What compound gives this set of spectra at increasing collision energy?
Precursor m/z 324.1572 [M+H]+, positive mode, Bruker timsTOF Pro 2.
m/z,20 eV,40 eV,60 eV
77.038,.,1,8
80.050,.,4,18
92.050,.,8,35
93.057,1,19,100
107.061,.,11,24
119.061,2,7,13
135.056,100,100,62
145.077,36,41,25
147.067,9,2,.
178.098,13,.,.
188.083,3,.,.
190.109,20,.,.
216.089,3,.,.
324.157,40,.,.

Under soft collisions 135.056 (C7H7N2O+) leads; under hard collisions 93.057 (C6H7N+) leads.
Which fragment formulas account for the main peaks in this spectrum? 190.109 C9H12N5+, 178.098 C9H12N3O+, 135.056 C7H7N2O+, 119.061 C7H7N2+, 107.061 C6H7N2+, 93.057 C6H7N+, 92.050 C6H6N+, 80.050 C5H6N+
Q: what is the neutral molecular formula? C16H17N7O
Structure, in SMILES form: CC(NC(=O)NCc1ccncc1)c1nnnn1-c1ccccc1
